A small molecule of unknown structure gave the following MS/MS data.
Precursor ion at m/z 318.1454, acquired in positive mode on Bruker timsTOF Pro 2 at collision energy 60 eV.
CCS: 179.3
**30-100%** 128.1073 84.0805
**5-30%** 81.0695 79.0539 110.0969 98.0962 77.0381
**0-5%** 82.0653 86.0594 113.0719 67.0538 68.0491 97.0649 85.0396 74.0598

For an [M+H]+ ion, the uncharged species has mass 318.1454 - 1.0073 = 317.1381 Da.
Accurate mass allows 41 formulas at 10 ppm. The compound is C16H19N3O4 (+1.8 ppm, 9 rings plus double bonds).
Fragment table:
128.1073 C7H14NO+, loss of C9H6N2O3
110.0969 C7H12N+, loss of C9H8N2O4
84.0805 C5H10N+, loss of C11H10N2O4; tetrahydropyridinium (piperidine type)
81.0695 C6H9+, loss of C10H11N3O4
79.0539 C6H7+, loss of C10H13N3O4
Substructure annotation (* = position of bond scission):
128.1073 *CN1CCCCC1CO
110.0969 *CC1CCCCN1C*
84.0805 *C1CCCCN1*
The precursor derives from (1-{[3-(1,3-dioxaindan-5-yl)-1,2,4-oxadiazol-5-yl]methyl}piperidin-2-yl)methanol (C16H19N3O4), SMILES OCC1CCCCN1Cc1nc(-c2ccc3c(c2)OCO3)no1.
